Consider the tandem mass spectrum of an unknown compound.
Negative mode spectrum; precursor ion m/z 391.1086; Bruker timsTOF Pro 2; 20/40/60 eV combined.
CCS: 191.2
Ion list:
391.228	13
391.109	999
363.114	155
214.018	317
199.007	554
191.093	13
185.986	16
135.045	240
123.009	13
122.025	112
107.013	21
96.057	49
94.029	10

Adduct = [M-H]-
Neutral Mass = 392.1154
Precursor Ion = C17H19N4O5S-
Fragments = 363.114 C16H19N4O4S-, 214.018 C8H8NO4S-, 199.007 C8H7O4S-, 135.045 C8H7O2-, 96.057 C4H6N3-
Neutral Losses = CO (carbon monoxide) to 363.114
Formula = C17H20N4O5S
Rdbe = 10
Groups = lactam, sulfonamide, benzene ring, pyrazole
Smiles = c1cc(N2CCCC(NS(=O)(=O)c3ccc4c(c3)OCCO4)C2=O)n(C)n1
